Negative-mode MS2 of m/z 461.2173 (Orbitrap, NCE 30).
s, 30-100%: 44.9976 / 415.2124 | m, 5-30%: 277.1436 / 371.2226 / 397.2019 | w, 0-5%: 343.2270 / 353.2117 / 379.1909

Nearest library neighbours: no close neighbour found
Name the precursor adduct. [M+HCOO]-
Formula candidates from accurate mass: C14H30F2N6O6 (-0.9 ppm), C16H35F2N4O2PS (+1.1 ppm), C24H32O6 (-1.9 ppm), C18H37ClO8 (+3.4 ppm), C17H29F5N4O2 (-4.7 ppm); 51 CHNOPSFCl formulas within 5 ppm
Assigned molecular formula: C24H32O6
Deduce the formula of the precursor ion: C25H33O8-
Class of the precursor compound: Steroids and steroid derivatives
Pathway/superclass/class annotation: Terpenoids > Steroids > Bufadienolides
Give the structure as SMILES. CC12CCC(O)CC1CCC1C2C(=O)C(O)C2(C)C(c3ccc(=O)oc3)CCC12O
Source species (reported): Bufo gargarizans, Bufo bufo
